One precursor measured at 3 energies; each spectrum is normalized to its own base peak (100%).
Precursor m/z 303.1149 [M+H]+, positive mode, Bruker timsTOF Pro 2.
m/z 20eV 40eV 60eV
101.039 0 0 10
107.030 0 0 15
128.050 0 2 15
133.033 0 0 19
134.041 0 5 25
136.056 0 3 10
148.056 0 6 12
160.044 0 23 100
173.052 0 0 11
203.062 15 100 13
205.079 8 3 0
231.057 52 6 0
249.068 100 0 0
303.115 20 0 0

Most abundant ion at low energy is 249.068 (C12H10FN2O3+); at high energy it is 160.044 (C9H5FN2+).
1. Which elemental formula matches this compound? C16H15FN2O3
2. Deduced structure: n1(-c2ccccc2F)nc(C(=O)OCC2CC2)c(=O)cc1C
3. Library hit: cyclopropylmethyl 1-(2-fluorophenyl)-6-methyl-4-oxo-1,4-dihydropyridazine-3-carboxylate
